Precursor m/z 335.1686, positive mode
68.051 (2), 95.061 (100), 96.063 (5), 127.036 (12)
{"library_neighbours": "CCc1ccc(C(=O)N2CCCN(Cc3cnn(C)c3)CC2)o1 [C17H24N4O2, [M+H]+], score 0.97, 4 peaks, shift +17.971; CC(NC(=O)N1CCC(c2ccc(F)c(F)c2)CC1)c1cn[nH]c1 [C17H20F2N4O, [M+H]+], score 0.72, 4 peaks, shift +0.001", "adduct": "[M+H]+", "formula": "C17H20F2N4O", "smiles": "Cn1nccc1CNC1CCCN(Cc2ccc(F)cc2F)C1=O", "instrument": "Bruker timsTOF Pro 2", "collision_energy": "60 eV", "ccs": "180.0"}
